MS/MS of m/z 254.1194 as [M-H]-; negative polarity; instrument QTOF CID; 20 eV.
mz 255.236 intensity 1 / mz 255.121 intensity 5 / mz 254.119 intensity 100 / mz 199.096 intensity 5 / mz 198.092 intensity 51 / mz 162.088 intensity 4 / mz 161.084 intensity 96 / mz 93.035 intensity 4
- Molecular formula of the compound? C16H17NO2
- For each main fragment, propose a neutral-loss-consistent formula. 198.092 C13H12NO-; 161.084 C10H11NO-; 93.035 C6H5O-
- Please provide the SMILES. CCC(=O)Nc1cccc(COc2ccccc2)c1
- What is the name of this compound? N-[3-(phenoxymethyl)phenyl]propanamide
